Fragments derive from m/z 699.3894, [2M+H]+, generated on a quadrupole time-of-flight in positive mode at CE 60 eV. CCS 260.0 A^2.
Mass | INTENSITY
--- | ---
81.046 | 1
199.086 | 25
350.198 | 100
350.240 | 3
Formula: C20H23N5O
Precursor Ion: C40H47N10O2+
Groups: amide; benzene ring; piperidine; pyrazole
Smiles: Cc1cc(C)n(-c2ccc(C(=O)N3CCCC(c4cn[nH]c4)C3)cc2)n1
